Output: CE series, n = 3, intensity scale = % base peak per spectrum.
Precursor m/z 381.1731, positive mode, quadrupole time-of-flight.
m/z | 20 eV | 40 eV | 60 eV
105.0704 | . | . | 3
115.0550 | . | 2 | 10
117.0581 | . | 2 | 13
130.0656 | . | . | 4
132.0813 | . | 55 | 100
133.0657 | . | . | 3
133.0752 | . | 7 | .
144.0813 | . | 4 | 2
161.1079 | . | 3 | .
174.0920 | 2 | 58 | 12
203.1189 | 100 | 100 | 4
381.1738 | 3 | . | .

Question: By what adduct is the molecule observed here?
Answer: [M+H]+
Question: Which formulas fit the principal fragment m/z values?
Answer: 132.0813 C9H10N+
Question: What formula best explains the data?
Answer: C21H21FN4O2
Question: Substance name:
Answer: N-(2-{[3-(4-fluoro-3-methylphenyl)-1,2,4-oxadiazol-5-yl]methyl}-1,2,3,4-tetrahydroisoquinolin-5-yl)acetamide
Question: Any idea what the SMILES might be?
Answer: CC(=O)Nc1cccc2c1CCN(Cc1nc(-c3ccc(F)c(C)c3)no1)C2
